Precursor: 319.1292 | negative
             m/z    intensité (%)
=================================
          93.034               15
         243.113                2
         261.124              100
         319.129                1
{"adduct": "[M-H]-", "formula": "C16H20N2O5", "fragments": "261.124 C14H17N2O3-, 93.034 C6H5O-", "smiles": "NC(=O)C1CCCC(NC(=O)c2ccc(OCC(=O)O)cc2)C1", "instrument": "Orbitrap ID-X", "collision_energy": "NCE 30"}
